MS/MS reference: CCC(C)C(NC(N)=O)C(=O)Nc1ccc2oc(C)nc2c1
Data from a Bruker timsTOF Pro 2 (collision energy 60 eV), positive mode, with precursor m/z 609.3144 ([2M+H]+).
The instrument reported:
Abundant: 129.1028 [C6H13N2O+], 149.0712 [C8H9N2O+] | Less abundant: 86.0958 [C5H12N+], 147.0515 | Low abundance: 69.0697 [C5H9+], 147.0539 [C8H7N2O+], 151.0806
